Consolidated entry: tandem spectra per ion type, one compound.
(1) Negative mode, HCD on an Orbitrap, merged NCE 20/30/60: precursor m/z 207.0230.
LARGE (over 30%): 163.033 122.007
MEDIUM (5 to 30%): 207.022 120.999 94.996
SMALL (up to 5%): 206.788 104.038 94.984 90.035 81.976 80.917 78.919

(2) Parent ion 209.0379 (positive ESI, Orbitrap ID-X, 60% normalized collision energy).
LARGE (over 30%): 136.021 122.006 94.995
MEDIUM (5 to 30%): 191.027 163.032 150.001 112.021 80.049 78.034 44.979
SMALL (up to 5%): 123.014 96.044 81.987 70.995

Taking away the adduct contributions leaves 208.0303 from 207.0230 as [M-H]-; 208.0306 from 209.0379 as [M+H]+.
Question: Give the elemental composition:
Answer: C9H8N2O2S
Question: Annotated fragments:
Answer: from the [M+H]+ precursor, 191.027 C9H7N2OS+, 163.032 C8H7N2S+, 96.044 C5H6NO+, 81.987 C4H2S+, 78.034 C5H4N+
Question: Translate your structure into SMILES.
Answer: Cc1nc(-c2c[nH]c(C(=O)O)c2)cs1
